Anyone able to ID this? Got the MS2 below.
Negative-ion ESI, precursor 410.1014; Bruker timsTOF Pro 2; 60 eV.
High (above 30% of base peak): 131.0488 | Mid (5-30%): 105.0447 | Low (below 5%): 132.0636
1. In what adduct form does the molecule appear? [M-H]-
2. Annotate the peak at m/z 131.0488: C9H7O-
3. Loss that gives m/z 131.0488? C11H10ClN5O2
4. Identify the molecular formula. C20H18ClN5O3
5. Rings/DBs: 14
6. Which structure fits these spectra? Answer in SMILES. OC(=O)c1n[nH]c2ccc(NCc3ccc(OCCn4ccnc4)c(Cl)c3)cc12
7. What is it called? 5-[({3-chloro-4-[2-(1H-imidazol-1-yl)ethoxy]phenyl}methyl)amino]-1H-indazole-3-carboxylic acid
